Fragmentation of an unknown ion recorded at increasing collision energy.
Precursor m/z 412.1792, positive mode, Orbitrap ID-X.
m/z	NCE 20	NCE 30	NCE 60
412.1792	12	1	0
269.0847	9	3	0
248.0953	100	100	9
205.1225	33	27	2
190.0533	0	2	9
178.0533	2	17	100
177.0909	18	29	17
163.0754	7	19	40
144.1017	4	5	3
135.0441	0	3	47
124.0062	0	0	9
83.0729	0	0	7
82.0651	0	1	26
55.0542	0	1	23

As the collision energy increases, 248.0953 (C10H18NO4S+) gives way to 178.0533 (C6H12NO3S+) as the dominant ion.
1. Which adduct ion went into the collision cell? [M+H]+
2. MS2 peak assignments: 248.0953 C10H18NO4S+; 205.1225 C13H17O2+; 178.0533 C6H12NO3S+; 177.0909 C11H13O2+; 163.0754 C10H11O2+; 135.0441 C8H7O2+; 82.0651 C5H8N+; 55.0542 C4H7+
3. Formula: C20H29NO6S
4. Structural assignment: COC(=O)C1CCN(S(=O)(=O)CCCOc2cccc3c2OC(C)(C)C3)CC1
